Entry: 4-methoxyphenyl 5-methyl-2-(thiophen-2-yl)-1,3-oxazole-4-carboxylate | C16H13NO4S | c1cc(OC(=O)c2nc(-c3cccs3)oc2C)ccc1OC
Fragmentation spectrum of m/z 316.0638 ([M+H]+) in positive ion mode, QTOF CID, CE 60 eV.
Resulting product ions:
150.0017: 23 <C7H4NOS+>, 148.9938: 3 <C7H3NOS+>, 124.0026: 5 <C5H2NO3+>, 122.0067: 100 <C6H4NS+>, 94.9957: 42, 68.9796: 8
